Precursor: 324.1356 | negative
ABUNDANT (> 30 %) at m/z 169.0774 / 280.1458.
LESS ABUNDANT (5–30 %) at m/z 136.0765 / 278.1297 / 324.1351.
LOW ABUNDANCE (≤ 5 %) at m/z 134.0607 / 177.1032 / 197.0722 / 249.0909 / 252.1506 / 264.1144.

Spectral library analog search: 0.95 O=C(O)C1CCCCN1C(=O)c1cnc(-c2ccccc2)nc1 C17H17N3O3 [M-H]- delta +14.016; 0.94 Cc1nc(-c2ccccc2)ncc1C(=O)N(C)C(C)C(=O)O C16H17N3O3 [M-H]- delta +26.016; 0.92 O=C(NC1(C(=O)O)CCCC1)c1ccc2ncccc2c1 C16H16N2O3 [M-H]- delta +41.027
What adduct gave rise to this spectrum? [M-H]-
What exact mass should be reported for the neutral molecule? 325.1426
Formula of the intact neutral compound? C18H19N3O3
What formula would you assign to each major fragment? 280.1458 C17H18N3O-; 278.1297 C17H16N3O-; 169.0774 C11H9N2-
Structure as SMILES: Cc1nc(-c2ccccc2)ncc1C(=O)N1CCCCC1C(=O)O
MS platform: Bruker timsTOF Pro 2
Energy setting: stepped 20/40/60 eV
Collision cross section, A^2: 183.1
